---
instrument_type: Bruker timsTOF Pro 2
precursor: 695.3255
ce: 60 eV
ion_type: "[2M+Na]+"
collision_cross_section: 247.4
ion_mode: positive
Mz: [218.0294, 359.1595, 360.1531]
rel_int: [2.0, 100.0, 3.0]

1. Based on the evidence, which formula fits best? C17H24N2O5
